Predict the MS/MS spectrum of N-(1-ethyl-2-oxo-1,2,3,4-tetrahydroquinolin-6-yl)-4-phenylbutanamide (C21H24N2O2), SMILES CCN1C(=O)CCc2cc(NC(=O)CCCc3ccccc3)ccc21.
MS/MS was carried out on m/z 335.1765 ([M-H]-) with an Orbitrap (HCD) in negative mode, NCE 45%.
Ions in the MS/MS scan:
strong (>30%): 189.103 [C11H13N2O-]
medium (5-30%): 160.064 [C9H8N2O-] 187.051 [C10H7N2O2-] 335.178 [C21H23N2O2-]
weak (<5%): 41.003 [C2HO-]
